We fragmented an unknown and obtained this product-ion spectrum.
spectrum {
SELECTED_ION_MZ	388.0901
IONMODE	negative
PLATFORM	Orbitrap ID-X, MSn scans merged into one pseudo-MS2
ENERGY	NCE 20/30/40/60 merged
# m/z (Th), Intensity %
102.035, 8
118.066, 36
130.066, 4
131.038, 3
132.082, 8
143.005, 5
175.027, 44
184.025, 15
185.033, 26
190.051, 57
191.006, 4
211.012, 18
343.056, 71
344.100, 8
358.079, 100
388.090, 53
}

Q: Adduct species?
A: [M-H]-
Q: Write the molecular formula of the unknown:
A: C19H14F3N3O3
Q: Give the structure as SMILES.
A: CN1C(=O)N(c2ccc(C#N)c(C(F)(F)F)c2)C(=O)C1(CO)c1ccccc1
